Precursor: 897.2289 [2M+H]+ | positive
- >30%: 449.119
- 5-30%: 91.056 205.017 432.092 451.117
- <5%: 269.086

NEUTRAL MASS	448.1102
FORMULA	C24H18ClFN4O2
SMILES	NC(=O)c1cc(NC(=O)c2cn(Cc3ccccc3)nc2-c2ccc(Cl)cc2)ccc1F
INSTRUMENT	Bruker timsTOF Pro 2
COLLISION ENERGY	40 eV
CCS	286.7
